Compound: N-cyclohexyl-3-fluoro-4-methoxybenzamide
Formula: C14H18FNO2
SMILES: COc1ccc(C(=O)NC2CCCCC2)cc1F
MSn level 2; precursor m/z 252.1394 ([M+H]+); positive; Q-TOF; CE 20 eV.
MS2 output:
252.140,682 170.062,999 153.035,187 127.056,166 83.085,40
CCS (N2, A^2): 160.3
